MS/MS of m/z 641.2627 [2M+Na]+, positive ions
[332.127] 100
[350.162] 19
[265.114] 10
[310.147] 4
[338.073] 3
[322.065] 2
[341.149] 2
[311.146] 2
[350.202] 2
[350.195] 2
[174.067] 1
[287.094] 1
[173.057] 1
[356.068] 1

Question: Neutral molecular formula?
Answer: C19H19NO3
Question: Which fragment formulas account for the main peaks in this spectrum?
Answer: 332.127 C19H19NNaO3+
Question: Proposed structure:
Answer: O=C(Nc1cccc(-c2ccc3c(c2)CCO3)c1)C1CCOC1
Question: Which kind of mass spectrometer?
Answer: Bruker timsTOF Pro 2
Question: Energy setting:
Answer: stepped 20/40/60 eV
Question: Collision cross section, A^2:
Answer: 243.5
